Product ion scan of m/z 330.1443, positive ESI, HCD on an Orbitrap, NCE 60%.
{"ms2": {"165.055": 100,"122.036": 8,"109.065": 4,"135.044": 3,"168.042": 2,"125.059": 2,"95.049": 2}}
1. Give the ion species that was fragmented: [M+H]+
2. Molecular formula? C17H19N3O4
3. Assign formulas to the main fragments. 165.055 C9H9O3+; 109.065 C7H9O+
4. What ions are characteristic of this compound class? 135.044 = methylenedioxybenzyl or methoxybenzoyl
5. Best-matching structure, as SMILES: c1(OC2CCN(C(=O)c3ccc(OC)cc3OC)C2)ncccn1
